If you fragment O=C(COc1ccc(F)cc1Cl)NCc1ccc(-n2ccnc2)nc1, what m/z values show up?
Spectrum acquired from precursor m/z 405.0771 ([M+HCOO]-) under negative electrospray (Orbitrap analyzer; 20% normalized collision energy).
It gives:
359.0715 -> I=96
323.0951 -> I=3
301.0659 -> I=12
214.0615 -> I=12
213.0775 -> I=4
144.9856 -> I=100
59.0133 -> I=3
44.9977 -> I=9
